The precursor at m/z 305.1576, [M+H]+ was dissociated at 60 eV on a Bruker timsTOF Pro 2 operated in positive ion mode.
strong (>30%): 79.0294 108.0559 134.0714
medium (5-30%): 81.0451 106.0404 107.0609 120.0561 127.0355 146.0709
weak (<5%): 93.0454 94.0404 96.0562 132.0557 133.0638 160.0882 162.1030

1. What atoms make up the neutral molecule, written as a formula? C16H18F2N4
2. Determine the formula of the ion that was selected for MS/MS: C16H19F2N4+
3. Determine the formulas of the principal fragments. 134.0714 C7H8N3+; 120.0561 C6H6N3+; 108.0559 C5H6N3+; 81.0451 C4H5N2+; 79.0294 C4H3N2+
4. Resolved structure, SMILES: C1CC(NCc2cc(F)ccc2F)CCN1c1ncccn1
